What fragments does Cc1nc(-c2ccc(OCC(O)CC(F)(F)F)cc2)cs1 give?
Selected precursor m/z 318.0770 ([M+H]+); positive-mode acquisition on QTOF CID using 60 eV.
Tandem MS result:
strong (>30%): 163.0454 [C9H9NS+] 107.0495 [C7H7O+] 121.0110 89.0390 [C7H5+] 133.0109 122.0187
medium (5-30%): 78.0468 [C6H6+] 150.0138
Ion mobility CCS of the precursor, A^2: 176.7
